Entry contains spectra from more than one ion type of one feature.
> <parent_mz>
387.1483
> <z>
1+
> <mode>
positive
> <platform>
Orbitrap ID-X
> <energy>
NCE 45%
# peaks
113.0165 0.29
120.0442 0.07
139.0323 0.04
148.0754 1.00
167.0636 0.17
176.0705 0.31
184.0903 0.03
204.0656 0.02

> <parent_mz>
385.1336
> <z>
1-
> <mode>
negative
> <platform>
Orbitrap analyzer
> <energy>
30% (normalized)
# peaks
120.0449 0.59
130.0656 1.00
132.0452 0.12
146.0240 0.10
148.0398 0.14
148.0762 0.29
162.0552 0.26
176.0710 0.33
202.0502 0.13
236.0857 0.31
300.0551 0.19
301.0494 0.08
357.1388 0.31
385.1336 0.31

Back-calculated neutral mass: 386.1410 from 387.1483 as [M+H]+; 386.1409 from 385.1336 as [M-H]-.
FORMULA	C19H22N4O3S
FRAGMENTS	from the [M-H]- precursor, 357.1388 C18H21N4O2S-; 176.0710 C10H10NO2-; 148.0762 C9H10NO-; 130.0656 C9H8N-; 120.0449 C7H6NO-
SMILES	CC1Oc2ccccc2N(CC(=O)NC2CCN(c3nccs3)CC2)C1=O
